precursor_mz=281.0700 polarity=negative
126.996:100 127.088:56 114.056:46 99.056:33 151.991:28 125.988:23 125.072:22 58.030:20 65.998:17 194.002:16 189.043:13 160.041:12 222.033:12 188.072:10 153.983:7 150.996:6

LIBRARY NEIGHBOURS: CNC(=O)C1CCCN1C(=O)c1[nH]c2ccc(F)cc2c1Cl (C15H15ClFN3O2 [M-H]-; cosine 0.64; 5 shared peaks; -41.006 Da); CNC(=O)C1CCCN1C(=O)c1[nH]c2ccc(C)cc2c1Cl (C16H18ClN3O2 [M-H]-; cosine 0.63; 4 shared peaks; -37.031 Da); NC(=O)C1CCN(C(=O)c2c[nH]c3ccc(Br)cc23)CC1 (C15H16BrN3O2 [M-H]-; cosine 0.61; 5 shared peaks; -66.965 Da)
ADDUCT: [M-H]-
FORMULA: C13H15ClN2O3
FRAGMENTS: 127.088 C6H11N2O-, 126.996 C6H4ClO-, 99.056 C4H7N2O-
SMILES: C(=O)(c1ccc(O)c(Cl)c1)N1CCCC1C(=O)NC
INSTRUMENT: Orbitrap ID-X
COLLISION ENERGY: NCE 60
